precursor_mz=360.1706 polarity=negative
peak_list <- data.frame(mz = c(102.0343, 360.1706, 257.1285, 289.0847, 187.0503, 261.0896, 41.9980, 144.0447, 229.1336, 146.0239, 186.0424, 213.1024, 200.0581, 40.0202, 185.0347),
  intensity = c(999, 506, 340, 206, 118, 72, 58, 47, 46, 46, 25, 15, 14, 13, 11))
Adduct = [M-H]-
Candidate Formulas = C17H23F4N3O (+0.4 ppm), C22H23N3O2 (-3.2 ppm), C15H28F4NO2P (-4.2 ppm), C18H19N9 (+4.2 ppm); 27 CHNOPSFCl formulas within 5 ppm
Formula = C22H23N3O2
Precursor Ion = C22H22N3O2-
Smiles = CC(C)CCN1C(=O)CCc2cc(NC(=O)c3ccc(C#N)cc3)ccc21
Instrument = Orbitrap ID-X
Collision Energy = NCE 45
